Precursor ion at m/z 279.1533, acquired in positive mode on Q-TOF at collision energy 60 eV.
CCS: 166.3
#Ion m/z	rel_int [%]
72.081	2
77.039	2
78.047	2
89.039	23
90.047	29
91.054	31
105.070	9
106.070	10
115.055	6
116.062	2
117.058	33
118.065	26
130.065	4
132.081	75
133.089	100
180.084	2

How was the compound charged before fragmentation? [M+H]+
Theoretical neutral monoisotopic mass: 278.1453
Which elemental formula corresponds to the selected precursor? C15H23N2OS+
Assign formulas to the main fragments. 133.089 C9H11N+; 132.081 C9H10N+; 117.058 C8H7N+; 91.054 C7H7+; 90.047 C7H6+
Neutral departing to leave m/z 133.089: C6H12NOS
Molecular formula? C15H22N2OS
What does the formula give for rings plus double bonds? 6
What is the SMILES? CSCc1cccc(NC(C)C(=O)N2CCCC2)c1
